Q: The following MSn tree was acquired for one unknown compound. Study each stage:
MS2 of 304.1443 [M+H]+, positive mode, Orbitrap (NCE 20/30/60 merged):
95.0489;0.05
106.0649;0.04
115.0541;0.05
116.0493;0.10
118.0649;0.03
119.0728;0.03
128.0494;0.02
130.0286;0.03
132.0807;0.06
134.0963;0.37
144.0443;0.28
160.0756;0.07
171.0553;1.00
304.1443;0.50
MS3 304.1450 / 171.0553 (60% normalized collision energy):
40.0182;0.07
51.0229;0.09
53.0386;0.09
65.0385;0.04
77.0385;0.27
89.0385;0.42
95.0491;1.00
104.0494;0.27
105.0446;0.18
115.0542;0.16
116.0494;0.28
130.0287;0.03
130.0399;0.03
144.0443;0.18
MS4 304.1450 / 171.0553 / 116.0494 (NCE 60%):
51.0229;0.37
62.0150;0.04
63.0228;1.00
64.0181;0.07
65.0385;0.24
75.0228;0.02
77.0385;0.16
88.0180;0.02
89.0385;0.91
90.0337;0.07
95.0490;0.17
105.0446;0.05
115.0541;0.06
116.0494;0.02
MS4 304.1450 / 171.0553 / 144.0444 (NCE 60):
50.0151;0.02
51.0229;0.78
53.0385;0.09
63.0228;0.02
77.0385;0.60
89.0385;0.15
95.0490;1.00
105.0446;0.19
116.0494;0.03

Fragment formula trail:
C19H18N3O+, minus C9H11N gives C10H7N2O+, minus C2HNO gives C8H6N+
C19H18N3O+, minus C9H11N gives C10H7N2O+, minus CHN gives C9H6NO+
Molecular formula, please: C19H17N3O. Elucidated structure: CC1CN(C(=O)c2cn[nH]c2-c2ccccc2)c2ccccc21.
